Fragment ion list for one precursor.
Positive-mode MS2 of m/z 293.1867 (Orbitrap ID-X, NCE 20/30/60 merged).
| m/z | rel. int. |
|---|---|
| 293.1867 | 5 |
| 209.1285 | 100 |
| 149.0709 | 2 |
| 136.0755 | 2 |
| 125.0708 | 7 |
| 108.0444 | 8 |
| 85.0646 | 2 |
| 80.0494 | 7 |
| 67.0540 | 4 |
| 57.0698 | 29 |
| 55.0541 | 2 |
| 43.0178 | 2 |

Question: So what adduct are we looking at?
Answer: [M+H]+
Question: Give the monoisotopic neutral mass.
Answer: 292.1787
Question: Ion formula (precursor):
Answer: C16H25N2O3+
Question: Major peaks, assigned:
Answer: 209.1285 C11H17N2O2+, 108.0444 C6H6NO+, 57.0698 C4H9+
Question: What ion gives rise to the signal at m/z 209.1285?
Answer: C11H17N2O2+
Question: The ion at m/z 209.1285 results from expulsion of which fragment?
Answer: C5H8O
Question: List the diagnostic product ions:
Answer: 57.0698 = butyl cation
Question: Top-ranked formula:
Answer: C16H24N2O3
Question: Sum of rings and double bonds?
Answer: 6
Question: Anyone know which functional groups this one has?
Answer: amide, pyridine
Question: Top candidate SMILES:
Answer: CC(C)(C)C(=O)NCc1ccnc(OC2CCOCC2)c1
